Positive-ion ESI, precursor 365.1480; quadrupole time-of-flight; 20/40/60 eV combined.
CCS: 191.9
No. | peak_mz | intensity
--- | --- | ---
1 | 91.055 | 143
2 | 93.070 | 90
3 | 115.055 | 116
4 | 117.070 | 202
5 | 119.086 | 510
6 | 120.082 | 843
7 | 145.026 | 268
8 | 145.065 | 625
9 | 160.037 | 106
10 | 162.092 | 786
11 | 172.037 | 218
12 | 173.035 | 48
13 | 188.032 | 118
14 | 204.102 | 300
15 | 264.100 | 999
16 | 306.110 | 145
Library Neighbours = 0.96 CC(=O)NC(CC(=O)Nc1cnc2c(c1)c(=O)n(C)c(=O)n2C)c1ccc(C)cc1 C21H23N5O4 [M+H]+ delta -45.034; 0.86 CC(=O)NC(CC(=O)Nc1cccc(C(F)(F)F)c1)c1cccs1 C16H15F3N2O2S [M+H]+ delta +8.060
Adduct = [M+H]+
Neutral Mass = 364.1399
Formula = C19H19F3N2O2
Groups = amide, benzene ring, trifluoromethyl
Smiles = CC(=O)NC(CC(=O)Nc1ccc(C(F)(F)F)cc1)c1ccc(C)cc1
